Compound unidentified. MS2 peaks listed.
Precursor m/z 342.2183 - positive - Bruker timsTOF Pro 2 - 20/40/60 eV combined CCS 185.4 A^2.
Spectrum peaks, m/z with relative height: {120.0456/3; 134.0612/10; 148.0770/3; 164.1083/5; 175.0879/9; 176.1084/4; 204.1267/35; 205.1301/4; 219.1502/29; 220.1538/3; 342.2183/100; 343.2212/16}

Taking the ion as [M+H]+, the neutral mass is 342.2183 - 1.0073 = 341.2110 Da.
Neutral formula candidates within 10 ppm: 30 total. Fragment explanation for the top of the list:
C20H27N3O2 +2.0 ppm, 81%
C18H32NO3P -2.8 ppm, 81%
C13H24FN9O +6.6 ppm, 81%
C15H25F2N7 -8.6 ppm, 81%
Fragment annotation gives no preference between C20H27N3O2 and C15H25F2N7; C20H27N3O2 is the formula (+2.0 ppm, RDBE 9).
Sub-formulas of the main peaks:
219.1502 C13H19N2O+, loss of C7H9NO
204.1267 C12H16N2O+, loss of C8H12NO
176.1084 C11H14NO+, loss of C9H14N2O
175.0879 C10H11N2O+, loss of C10H17NO
164.1083 C10H14NO+, loss of C10H14N2O
134.0612 C8H8NO+, loss of C12H20N2O
120.0456 C7H6NO+, loss of C13H22N2O
The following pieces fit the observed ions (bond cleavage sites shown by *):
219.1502 *CN1CCN(c2ccccc2OCC)CC1
204.1267 *N1CCN(c2ccccc2OCC)CC1
175.0879 *Oc1ccccc1N1CCN(*)CC1
134.0612 *Cc1noc2c1CCCC2
We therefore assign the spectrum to CCOc1ccccc1N1CCN(Cc2noc3c2CCCC3)CC1, a compound of formula C20H27N3O2.
